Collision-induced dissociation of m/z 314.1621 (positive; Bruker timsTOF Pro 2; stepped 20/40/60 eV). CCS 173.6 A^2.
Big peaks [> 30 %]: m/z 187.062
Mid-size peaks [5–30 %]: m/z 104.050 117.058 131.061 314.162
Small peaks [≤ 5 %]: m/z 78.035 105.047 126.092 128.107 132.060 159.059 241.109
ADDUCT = [M+H]+
FORMULA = C16H19N5O2
SMILES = C=C(C)CN(CC)C(=O)C(=O)Nc1c[nH]nc1-c1ccccn1
